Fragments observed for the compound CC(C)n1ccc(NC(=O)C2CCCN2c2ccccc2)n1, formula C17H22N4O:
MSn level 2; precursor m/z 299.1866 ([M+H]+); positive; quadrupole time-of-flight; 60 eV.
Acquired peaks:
Large [above 30% of base peak] | 146.097	104.050	77.039
Medium [5-30%] | 144.081	130.066	118.066	131.073	91.055
Ion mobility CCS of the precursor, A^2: 171.0
